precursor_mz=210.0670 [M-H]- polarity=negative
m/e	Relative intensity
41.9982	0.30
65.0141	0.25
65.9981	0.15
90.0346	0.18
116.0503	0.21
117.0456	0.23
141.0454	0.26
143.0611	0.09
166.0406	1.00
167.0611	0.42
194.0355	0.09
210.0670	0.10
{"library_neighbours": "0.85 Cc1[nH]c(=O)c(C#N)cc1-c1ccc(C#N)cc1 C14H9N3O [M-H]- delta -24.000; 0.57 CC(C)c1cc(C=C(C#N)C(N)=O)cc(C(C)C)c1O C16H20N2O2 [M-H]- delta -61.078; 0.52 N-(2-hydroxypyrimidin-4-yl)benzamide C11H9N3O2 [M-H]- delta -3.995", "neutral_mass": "211.0746", "candidate_formulas": "C12H9N3O (-1.4 ppm), C7H9F4N3 (+4.8 ppm)", "formula": "C12H9N3O", "precursor_ion": "C12H8N3O-", "diagnostic_ions": "41.9982 = cyanate", "class": "Bipyridines and oligopyridines", "smiles": "Cc1[nH]c(=O)c(C#N)cc1-c1ccncc1", "name": "milrinone", "instrument": "Orbitrap ID-X", "collision_energy": "60% (normalized)"}
